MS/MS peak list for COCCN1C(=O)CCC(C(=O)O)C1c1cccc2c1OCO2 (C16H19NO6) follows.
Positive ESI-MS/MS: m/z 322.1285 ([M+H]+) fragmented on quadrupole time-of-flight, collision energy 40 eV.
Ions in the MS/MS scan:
187.0397[100%] 272.0924[38%] 131.0502[35%] 228.0666[20%] 201.0554[19%] 229.0502[17%] 103.0551[15%] 175.0404[12%] 161.0606[10%] 246.1133[8%] 143.0498[7%] 159.0448[6%]
Collision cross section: 167.5
